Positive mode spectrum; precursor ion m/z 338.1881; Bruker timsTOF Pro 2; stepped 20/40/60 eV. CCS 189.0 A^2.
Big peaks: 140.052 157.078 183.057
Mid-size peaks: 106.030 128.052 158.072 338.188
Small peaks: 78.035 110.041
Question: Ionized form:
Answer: [M+H]+
Question: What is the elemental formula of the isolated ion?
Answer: C17H25FN3O3+
Question: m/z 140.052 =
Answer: C7H7FNO+
Question: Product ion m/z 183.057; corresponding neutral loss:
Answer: C9H17NO
Question: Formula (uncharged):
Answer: C17H24FN3O3
Question: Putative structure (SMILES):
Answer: COc1ccnc(CNC(=O)NC2CC3(COC(C)(C)C3)C2)c1F
